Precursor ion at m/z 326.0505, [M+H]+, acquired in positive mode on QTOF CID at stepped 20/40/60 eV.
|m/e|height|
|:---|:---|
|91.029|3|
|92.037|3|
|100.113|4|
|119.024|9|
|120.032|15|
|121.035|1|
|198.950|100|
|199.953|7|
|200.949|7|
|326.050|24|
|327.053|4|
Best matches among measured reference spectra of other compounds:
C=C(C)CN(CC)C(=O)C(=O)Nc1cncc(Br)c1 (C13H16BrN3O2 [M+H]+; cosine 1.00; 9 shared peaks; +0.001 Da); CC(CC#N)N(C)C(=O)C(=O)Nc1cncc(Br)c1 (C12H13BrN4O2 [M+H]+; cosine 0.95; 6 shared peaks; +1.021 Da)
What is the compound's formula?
C13H16BrN3O2
Determine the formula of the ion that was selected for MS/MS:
C13H17BrN3O2+
Give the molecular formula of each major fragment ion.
198.950 C6H4BrN2O+, 120.032 C6H4N2O+, 119.024 C6H3N2O+
What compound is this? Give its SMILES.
CC1CCC(C)N1C(=O)C(=O)Nc1cncc(Br)c1
